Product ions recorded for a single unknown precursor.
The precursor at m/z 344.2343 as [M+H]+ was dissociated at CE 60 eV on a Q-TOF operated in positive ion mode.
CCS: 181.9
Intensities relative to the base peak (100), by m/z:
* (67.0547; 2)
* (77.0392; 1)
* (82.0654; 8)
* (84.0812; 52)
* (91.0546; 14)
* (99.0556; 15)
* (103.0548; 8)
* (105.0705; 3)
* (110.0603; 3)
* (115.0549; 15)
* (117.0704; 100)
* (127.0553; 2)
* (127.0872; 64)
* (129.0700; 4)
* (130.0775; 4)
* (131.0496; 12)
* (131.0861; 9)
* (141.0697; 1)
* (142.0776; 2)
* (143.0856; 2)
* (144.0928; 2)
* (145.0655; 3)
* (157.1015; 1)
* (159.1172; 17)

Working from [M+H]+: M = 344.2343 - 1.0073 = 343.2270 Da.
How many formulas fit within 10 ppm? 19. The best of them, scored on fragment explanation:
C13H29N9S +1.1 ppm, 64%
C20H29N3O2 +3.0 ppm, 100%
C15H27F2N7 -7.5 ppm, 67%
C13H26FN9O +7.5 ppm, 88%
C25H29N -8.7 ppm, 72%
Highest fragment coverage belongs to C20H29N3O2, which deviates by +3.0 ppm and has RDBE 8.
Main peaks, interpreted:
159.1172 C12H15+, loss of C8H15N3O2
127.0872 C6H11N2O+, loss of C14H19NO
117.0704 C9H9+, loss of C11H21N3O2
99.0556 C4H7N2O+, loss of C16H23NO
84.0812 C5H10N+, loss of C15H20N2O2; tetrahydropyridinium (piperidine type)
Likely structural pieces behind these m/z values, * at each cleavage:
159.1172 *C1CCC(C)(C)c2ccccc21
127.0872 *C1CCN(C(N)=O)CC1
117.0704 *c1ccccc1C(*)(C)C
84.0812 *C1CCN(*)CC1
Formula C20H29N3O2 - structure CC1(C)CCC(CC(=O)NC2CCN(C(N)=O)CC2)c2ccccc21.
